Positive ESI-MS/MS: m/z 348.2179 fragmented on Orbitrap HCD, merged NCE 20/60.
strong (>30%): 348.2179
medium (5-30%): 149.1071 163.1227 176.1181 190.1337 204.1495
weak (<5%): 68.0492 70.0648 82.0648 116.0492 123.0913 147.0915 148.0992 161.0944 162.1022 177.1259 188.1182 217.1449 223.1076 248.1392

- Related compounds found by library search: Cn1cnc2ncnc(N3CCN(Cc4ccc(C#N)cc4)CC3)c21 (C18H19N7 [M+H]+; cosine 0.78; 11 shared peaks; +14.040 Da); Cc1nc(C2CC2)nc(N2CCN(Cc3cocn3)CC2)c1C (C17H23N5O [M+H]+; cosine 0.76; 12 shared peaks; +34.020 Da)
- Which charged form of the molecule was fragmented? [M+H]+
- what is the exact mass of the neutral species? 347.2110
- Formulas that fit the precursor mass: C21H25N5 (-1.1 ppm), C18H31F2NOS (+3.4 ppm), C10H27F2N7O4 (+3.9 ppm); 9 CHNOPSFCl formulas within 5 ppm
- So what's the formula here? C21H25N5
- For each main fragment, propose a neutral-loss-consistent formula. 204.1495 C12H18N3+; 190.1337 C11H16N3+; 176.1181 C10H14N3+; 149.1071 C9H13N2+; 116.0492 C8H6N+
- Give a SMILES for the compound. Cc1nc(C2CC2)nc(N2CCN(Cc3ccc(C#N)cc3)CC2)c1C
